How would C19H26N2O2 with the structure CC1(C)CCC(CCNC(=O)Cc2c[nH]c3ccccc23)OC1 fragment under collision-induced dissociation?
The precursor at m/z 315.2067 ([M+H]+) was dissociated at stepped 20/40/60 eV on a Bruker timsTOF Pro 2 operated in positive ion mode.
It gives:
71.049  2.8; 77.039  3.3; 81.070  6.0; 103.055  4.8; 123.118  3.7; 130.066  100.0; 132.079  2.1; 140.144  2.2; 141.128  3.0; 158.061  2.3;
158.155  15.5; 159.092  2.8; 175.087  4.1; 187.087  3.6; 297.196  4.9; 315.207  54.9
Collision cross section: 181.0
